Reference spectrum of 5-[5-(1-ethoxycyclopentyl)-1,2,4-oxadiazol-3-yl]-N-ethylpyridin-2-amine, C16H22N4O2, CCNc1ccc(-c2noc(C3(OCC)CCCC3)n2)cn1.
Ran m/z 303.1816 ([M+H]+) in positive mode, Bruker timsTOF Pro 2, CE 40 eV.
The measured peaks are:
85.065 : 17% C5H9O+
103.029 : 7% C6H3N2+
120.056 : 86% C6H6N3+
135.067 : 6% C6H7N4+
136.051 : 8%
148.087 : 100%
163.062 : 23% C7H7N4O+
164.082 : 8%
191.093 : 32% C9H11N4O+
230.116 : 8%
257.140 : 4% C14H17N4O+
303.182 : 8% C16H23N4O2+
Collision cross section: 183.8
